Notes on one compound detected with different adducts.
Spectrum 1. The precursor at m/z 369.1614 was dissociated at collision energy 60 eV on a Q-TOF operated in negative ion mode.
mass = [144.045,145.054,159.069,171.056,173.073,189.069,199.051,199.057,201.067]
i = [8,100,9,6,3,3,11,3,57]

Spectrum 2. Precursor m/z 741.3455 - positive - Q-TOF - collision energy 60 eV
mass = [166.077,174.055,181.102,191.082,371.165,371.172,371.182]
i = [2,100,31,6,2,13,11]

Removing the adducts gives 370.1687 from 369.1614 as [M-H]-; 370.1691 from 741.3455 as [2M+H]+.
Q: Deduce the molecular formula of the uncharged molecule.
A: C24H22N2O2
Q: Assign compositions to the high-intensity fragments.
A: from the [2M+H]+ precursor, 191.082 C10H11N2O2+, 181.102 C14H13+, 174.055 C10H8NO2+
Q: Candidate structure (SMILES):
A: O=C1CCc2cc(C(=O)NCC(c3ccccc3)c3ccccc3)ccc2N1
